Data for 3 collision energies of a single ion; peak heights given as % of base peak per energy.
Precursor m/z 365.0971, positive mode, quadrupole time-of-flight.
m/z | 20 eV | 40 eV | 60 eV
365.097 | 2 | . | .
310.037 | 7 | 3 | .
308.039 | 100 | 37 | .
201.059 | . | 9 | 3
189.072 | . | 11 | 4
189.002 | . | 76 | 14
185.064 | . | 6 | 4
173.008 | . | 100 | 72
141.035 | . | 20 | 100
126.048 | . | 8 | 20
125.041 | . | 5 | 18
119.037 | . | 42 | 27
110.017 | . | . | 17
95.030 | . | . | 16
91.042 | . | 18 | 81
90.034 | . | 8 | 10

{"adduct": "[M+H]+", "fragments": "308.039 C14H11FNO4S+, 189.002 C7H6FO3S+, 173.008 C7H6FO2S+, 126.048 C7H7FO+, 125.041 C7H6FO+, 110.017 C6H3FO+, 95.030 C6H4F+", "formula": "C17H17FN2O4S", "smiles": "COc1ccc(S(=O)(=O)Nc2cccc(C(=O)NC3CC3)c2)c(F)c1"}
